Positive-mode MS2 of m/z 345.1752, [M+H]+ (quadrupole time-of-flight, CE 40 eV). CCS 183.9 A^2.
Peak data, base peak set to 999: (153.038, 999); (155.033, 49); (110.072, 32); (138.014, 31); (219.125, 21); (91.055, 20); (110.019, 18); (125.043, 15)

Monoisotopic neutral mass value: 344.1671
The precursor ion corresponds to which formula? C18H25N4OS+
Fragment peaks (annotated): 153.038 C8H9OS+; 110.072 C5H8N3+
Suggest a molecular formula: C18H24N4OS
Candidate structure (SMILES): C1CN(C(=O)c2cc(C)c(CC)s2)CCC1Nc1ccc(C)nn1
